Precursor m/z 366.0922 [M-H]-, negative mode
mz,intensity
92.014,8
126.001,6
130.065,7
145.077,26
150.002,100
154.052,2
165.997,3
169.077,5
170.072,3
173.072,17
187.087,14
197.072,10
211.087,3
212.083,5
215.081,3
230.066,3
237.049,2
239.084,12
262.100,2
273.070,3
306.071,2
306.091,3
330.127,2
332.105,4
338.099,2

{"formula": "C19H17N3O3S", "fragments": "173.072 C10H9N2O-; 150.002 C7H4NOS-; 145.077 C9H9N2-", "smiles": "N(C(C)=O)c1cccc2c1CCN(C(=O)c1csc(-c3ccoc3)n1)C2", "instrument": "Bruker timsTOF Pro 2", "collision_energy": "40 eV", "ccs": "195.6"}
